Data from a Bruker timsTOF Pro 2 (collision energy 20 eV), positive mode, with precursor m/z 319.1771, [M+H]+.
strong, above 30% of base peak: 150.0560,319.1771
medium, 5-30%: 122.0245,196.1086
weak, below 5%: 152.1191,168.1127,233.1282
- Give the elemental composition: C16H22N4O3
- Assigned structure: CCOc1ccc(C(=O)N2CCCC(N3CCNC3=O)C2)cn1
- Exam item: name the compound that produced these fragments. 1-[1-(6-ethoxypyridine-3-carbonyl)piperidin-3-yl]imidazolidin-2-one
